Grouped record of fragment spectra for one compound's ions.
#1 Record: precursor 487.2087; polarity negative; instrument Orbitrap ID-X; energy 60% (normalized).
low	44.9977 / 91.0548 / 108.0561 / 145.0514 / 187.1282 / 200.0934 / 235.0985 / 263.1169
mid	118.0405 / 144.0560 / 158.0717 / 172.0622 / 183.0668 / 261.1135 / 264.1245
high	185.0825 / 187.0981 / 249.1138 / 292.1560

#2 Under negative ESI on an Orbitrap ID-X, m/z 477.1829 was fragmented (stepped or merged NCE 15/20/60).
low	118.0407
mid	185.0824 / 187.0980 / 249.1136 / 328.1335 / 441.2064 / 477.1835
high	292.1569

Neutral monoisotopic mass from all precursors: 442.2105 from 487.2087 as [M+HCOO]-, 442.2135 from 477.1829 as [M+Cl]-.
Formula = C25H26N6O2
Fragments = from the [M+Cl]- precursor, 441.2064 C25H25N6O2-; 292.1569 C17H18N5-
Smiles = COc1ccc(NC(=O)N2CCC3(C2)Nc2cccnc2N=C3NCc2ccccc2)cc1
